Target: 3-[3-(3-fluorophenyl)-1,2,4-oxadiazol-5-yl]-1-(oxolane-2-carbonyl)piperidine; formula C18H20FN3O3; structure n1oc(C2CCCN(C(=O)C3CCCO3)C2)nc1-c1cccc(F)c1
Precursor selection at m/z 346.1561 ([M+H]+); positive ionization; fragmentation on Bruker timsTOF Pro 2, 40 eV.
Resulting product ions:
71.0493:999 82.0650:50 84.0809:551 112.0756:205 149.0513:32 163.0306:88 191.0983:26 219.0933:63 248.1202:179
CCS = 176.3
